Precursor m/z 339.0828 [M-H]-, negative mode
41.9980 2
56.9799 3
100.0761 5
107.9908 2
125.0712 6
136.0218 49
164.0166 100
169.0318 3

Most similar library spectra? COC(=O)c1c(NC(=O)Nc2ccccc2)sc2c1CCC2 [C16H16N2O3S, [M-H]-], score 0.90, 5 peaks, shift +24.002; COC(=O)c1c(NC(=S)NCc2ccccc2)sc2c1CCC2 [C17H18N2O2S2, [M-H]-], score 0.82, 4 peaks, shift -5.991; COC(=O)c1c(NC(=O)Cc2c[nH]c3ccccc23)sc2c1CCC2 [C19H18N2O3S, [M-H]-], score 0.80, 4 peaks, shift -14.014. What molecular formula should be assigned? C15H20N2O3S2. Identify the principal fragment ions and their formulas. 164.0166 C8H6NOS-; 136.0218 C7H6NS-; 100.0761 C5H10NO-. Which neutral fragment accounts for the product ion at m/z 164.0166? C7H13NO2S. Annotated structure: COC(=O)c1c(NC(=S)NC(=O)C(C)(C)C)sc2c1CCC2. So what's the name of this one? methyl 2-{[(2,2-dimethylpropanoyl)carbamothioyl]amino}-5,6-dihydro-4H-cyclopenta[b]thiophene-3-carboxylate. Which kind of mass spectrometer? Orbitrap ID-X. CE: 60% (normalized).
